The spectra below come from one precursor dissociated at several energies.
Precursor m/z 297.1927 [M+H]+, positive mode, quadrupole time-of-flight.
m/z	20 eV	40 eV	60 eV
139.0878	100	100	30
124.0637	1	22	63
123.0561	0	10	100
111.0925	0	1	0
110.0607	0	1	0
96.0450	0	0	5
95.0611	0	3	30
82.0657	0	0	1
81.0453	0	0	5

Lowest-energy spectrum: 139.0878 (C7H11N2O+) on top. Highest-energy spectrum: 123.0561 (C6H7N2O+) on top.
1. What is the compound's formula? C14H24N4O3
2. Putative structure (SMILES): n1c(C)c(CN2CCCC(O)(CC(N)=O)C2)c(OC)n1C
